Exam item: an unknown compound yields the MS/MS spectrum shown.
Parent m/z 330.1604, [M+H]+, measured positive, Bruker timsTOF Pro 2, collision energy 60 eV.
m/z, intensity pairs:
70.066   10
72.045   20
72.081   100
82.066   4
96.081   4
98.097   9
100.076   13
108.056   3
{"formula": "C13H23N5O3S", "groups": "amide, sulfonamide, piperidine", "smiles": "CC(C(=O)N(C)C)S(=O)(=O)N1CCCC(Cn2cncn2)C1"}
